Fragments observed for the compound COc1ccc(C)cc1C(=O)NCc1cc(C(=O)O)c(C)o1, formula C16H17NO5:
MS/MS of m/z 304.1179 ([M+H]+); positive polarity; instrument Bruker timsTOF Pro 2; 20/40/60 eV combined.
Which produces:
mz,intensity
79.019,8
91.055,11
93.034,6
105.034,3
106.042,5
121.029,45
139.039,79
149.060,100
166.087,8
